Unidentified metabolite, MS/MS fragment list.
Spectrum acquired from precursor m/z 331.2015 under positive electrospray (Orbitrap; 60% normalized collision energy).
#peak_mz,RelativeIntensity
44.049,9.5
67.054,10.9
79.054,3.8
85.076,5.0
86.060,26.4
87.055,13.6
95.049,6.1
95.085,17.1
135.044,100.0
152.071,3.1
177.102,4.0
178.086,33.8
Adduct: [M+H]+
Precursor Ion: C19H27N2O3+
Fragments: 178.086 C10H12NO2+; 135.044 C8H7O2+; 95.085 C7H11+; 86.060 C4H8NO+; 67.054 C5H7+
Formula: C19H26N2O3
Rdbe: 8
Groups: amide, piperazine, furan
Smiles: CC(=O)N1CCN(C(=O)c2occ3c2CCC3)CC12CCCCC2
